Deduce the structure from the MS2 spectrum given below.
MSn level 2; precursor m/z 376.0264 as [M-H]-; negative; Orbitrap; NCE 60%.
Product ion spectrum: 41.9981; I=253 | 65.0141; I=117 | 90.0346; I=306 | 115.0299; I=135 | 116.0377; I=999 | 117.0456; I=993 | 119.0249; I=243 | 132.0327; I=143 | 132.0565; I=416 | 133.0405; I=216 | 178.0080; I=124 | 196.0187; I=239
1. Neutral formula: C15H12ClN5O3S
2. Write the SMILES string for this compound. O=C(Cc1ccc(Cl)cc1)NS(=O)(=O)c1cccc(-n2cnnn2)c1
